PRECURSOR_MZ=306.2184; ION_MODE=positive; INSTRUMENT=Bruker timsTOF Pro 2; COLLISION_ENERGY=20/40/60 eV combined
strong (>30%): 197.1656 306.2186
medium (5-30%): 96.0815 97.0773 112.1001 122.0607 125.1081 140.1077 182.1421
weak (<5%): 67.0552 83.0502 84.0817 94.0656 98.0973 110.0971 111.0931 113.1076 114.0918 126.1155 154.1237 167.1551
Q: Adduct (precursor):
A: [M+H]+
Q: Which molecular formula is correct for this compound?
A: C17H27N3O2
Q: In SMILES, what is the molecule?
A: CC1CN(C2CCOCC2)CCN1Cc1ncc(C2CC2)o1
